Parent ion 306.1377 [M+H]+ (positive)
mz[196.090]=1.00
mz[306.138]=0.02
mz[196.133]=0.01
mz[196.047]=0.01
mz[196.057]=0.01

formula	C14H19N5OS
precursor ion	C14H20N5OS+
fragments	196.090 C9H14N3S+
smiles	Cc1ccc(OCC2CCN(c3nc(C)ns3)CC2)nn1
instrument	Orbitrap ID-X
collision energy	15% (normalized)
